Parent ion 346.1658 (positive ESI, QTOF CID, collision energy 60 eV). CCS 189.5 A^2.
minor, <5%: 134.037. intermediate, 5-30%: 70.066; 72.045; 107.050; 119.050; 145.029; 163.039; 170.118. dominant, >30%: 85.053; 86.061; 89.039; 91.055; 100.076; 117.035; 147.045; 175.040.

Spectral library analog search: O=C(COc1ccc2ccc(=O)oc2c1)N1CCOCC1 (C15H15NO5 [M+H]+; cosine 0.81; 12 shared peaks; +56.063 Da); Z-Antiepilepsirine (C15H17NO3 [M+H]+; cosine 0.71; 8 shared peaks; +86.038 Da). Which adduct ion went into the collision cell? [M+H]+. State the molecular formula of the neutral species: C19H23NO5. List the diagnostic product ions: 100.076 = methylene-morpholinium. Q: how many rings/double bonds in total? 9. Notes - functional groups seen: amide; benzene ring; morpholine. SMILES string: N1(C(=O)COc2ccc3ccc(=O)oc3c2)CCOCC1CC(C)C. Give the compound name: 7-{2-[3-(2-methylpropyl)morpholin-4-yl]-2-oxoethoxy}-2H-chromen-2-one.
